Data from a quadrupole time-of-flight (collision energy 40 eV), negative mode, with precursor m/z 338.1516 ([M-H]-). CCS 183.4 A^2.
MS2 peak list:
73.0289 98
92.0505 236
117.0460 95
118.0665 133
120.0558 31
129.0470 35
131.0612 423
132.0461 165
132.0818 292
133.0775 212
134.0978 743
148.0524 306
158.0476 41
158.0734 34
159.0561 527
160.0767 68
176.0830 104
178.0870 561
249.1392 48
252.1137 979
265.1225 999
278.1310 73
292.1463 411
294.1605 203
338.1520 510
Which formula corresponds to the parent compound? C19H21N3O3. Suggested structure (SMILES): CC(Cc1ccc(NC(=O)C2CCc3ncncc3C2)cc1)C(=O)O.
